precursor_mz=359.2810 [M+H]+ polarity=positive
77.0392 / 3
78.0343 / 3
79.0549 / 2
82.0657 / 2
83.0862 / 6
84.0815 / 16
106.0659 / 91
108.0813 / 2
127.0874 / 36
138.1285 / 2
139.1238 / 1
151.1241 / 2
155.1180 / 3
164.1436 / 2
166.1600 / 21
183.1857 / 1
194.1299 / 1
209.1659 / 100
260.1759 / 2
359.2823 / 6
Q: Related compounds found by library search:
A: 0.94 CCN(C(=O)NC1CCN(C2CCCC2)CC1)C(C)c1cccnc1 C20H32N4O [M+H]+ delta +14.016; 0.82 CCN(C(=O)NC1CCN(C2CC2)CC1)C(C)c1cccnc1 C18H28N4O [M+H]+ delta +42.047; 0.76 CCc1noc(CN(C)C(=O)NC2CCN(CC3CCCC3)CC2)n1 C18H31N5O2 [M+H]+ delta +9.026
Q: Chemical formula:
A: C21H34N4O
Q: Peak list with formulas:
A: 209.1659 C12H21N2O+, 166.1600 C11H20N+, 127.0874 C6H11N2O+, 106.0659 C7H8N+, 84.0815 C5H10N+, 83.0862 C6H11+, 78.0343 C5H4N+
Q: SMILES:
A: C1CCCCC1N1CCC(NC(=O)N(CC)C(C)c2cccnc2)CC1
Q: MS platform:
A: Bruker timsTOF Pro 2
Q: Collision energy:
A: 40 eV
Q: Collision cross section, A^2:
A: 189.4
